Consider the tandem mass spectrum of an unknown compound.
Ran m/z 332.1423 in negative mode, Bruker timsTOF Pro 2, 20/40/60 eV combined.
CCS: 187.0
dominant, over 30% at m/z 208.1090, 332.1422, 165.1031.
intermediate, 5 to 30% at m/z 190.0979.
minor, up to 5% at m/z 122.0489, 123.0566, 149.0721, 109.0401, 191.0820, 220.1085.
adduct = [M-H]-
formula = C17H20FN3O3
groups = amide, phenol, benzene ring, pyrimidine, aryl fluoride
smiles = Cc1nc(C(C)(C)C)[nH]c(=O)c1C(=O)NCc1ccc(O)c(F)c1
